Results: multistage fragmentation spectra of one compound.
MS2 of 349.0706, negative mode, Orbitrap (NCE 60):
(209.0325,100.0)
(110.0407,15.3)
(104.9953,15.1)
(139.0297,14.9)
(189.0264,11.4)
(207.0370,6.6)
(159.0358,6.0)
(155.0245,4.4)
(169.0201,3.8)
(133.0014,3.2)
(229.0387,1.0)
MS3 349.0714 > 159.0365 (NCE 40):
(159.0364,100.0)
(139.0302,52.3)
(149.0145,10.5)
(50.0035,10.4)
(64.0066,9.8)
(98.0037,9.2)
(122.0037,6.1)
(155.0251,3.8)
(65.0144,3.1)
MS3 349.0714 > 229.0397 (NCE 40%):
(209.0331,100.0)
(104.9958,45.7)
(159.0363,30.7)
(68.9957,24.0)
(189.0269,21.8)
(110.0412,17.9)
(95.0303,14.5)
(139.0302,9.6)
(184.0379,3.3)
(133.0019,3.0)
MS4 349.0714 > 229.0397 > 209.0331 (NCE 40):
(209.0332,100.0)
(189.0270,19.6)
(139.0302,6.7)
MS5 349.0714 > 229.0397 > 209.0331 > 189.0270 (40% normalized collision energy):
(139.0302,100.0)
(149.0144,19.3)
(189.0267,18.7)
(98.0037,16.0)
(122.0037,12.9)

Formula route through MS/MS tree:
C16H9F4N4O- -(C7H5F3N2O)-> C9H4FN2-
C16H9F4N4O- -(C6H4N2O)-> C10H5F4N2- -(FH)-> C10H4F3N2- -(FH)-> C10H3F2N2-
ADDUCT: [M-H]-
FORMULA: C16H10F4N4O
SMILES: O=C(Nc1ccncc1)c1cnn(-c2ccccc2F)c1C(F)(F)F
